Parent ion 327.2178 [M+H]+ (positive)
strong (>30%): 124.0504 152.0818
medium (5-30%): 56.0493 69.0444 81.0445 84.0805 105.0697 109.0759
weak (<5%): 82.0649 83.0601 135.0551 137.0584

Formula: C19H26N4O
Smiles: CCc1nn(C)cc1NC(=O)N1CCC(c2ccccc2C)CC1
Instrument: Orbitrap ID-X
Collision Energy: NCE 60%
